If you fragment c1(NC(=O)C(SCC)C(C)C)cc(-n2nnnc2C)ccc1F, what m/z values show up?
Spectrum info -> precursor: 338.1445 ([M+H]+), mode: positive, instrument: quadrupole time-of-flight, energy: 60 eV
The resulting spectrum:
>30% at m/z 137.0514 123.0356 164.0618 163.0430 [C7H4FN4+] 98.0403 219.0935.
5-30% at m/z 96.0249 125.0517.
